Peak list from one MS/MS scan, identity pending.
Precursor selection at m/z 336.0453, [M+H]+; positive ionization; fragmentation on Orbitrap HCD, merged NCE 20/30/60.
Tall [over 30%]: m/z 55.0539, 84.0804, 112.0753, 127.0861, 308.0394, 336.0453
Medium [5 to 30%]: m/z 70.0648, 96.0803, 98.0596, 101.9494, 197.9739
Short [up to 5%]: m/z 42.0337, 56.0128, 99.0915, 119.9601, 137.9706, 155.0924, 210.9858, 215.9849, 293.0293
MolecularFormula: C13H14BrN5O
Canonical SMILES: O=C(Cn1nnc(-c2ccc(Br)cc2)n1)N1CCCC1
Compound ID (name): 5-(4-bromophenyl)-2-[2-oxo-2-(1-pyrrolidinyl)ethyl]-2H-tetraazole
